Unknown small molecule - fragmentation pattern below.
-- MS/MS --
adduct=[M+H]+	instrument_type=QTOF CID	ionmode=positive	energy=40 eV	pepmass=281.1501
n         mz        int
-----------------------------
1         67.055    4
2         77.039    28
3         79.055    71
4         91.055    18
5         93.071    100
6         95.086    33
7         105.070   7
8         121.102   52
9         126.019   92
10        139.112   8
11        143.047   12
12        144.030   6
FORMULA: C14H20N2O4
SMILES: O=C(NC1CCOC12CCCCC2)c1cc(CO)on1
